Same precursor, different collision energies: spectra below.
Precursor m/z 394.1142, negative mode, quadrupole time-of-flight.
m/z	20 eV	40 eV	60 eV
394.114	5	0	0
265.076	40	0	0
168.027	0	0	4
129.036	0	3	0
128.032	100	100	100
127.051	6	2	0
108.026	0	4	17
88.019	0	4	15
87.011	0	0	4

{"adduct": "[M-H]-", "formula": "C19H20ClF2N3O2", "smiles": "CN(CC(=O)NCCc1ccc(Cl)cc1)CC(=O)Nc1cc(F)cc(F)c1"}
